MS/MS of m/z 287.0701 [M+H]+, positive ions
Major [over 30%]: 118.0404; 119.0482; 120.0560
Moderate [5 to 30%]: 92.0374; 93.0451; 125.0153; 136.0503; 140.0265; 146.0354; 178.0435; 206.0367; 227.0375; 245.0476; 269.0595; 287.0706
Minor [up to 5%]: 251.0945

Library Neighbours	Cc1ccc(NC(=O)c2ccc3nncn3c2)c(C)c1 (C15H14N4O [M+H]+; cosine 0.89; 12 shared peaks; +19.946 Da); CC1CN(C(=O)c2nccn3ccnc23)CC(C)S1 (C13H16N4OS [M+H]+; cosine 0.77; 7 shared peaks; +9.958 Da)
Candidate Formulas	C14H11ClN4O (+2.4 ppm), C9H16FO7P (+3.7 ppm), C16H11FO4 (-4.6 ppm), C7H7F5N6O (+9.3 ppm); 52 CHNOPSFCl formulas within 10 ppm
Formula	C14H11ClN4O
Fragments	146.0354 C7H4N3O+, 140.0265 C7H7ClN+, 120.0560 C6H6N3+, 119.0482 C8H7O+, 118.0404 C6H4N3+
Diagnostic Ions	125.0153 = chlorobenzyl
Groups	amide; benzene ring; pyridine; aryl chloride
Smiles	c1(Cl)cc(NC(=O)c2ccc3nncn3c2)ccc1C
Instrument	Bruker timsTOF Pro 2
Collision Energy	40 eV
Ccs	169.5
